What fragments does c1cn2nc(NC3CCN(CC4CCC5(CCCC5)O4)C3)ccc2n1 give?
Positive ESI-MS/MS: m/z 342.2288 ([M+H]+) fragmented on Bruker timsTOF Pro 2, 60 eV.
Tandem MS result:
77.039|445 C6H5+; 79.054|668 C6H7+; 82.065|476 C5H8N+; 93.070|361 C7H9+; 95.085|360 C7H11+; 108.081|999 C7H10N+; 120.055|592 C6H6N3+; 159.067|378 C8H7N4+
